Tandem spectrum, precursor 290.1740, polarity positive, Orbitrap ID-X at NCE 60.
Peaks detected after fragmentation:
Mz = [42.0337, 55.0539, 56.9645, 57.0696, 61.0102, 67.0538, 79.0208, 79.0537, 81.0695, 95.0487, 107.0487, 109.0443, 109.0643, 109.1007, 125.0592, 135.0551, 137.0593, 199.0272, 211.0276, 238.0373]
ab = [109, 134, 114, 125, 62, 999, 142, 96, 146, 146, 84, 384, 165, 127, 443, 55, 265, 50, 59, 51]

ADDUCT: [M+H-H2O]+
NEUTRAL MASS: 307.1784
FORMULA: C17H25NO4
DIAGNOSTIC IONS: 57.0696 = butyl cation
SMILES: COc1cccc(OCC(=O)NCC(O)C2CCCCC2)c1
